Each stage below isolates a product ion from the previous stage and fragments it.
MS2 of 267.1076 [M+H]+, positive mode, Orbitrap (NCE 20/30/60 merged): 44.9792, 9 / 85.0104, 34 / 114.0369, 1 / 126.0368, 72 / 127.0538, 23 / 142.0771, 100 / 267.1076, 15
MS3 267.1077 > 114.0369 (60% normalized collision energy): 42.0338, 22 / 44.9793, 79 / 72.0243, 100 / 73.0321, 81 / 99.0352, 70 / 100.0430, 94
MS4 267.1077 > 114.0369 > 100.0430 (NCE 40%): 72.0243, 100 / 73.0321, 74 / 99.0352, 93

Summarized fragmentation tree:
C12H16FN4S+ -(C7H8FN3)-> C5H8NS+
Q: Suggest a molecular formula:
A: C12H15FN4S
Q: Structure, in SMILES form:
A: CCc1ncnc(NCc2sc(C)nc2C)c1F
